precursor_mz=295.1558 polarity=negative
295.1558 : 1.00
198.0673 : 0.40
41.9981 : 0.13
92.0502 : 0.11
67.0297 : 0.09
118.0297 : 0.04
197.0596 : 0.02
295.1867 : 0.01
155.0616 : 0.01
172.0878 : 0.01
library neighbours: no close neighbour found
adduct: [M-H]-
candidate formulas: C9H24N6O3S (+0.1 ppm), C17H20N4O (-2.1 ppm), C10H17FN10 (+3.1 ppm), C9H22ClFN8 (-3.1 ppm); 10 CHNOPSFCl formulas within 5 ppm
formula: C17H20N4O
smiles: O=C(Nc1cccc(Cn2ccnc2)c1)N1C2CCC1CC2
instrument: Orbitrap ID-X
collision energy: NCE 20/45/60 merged
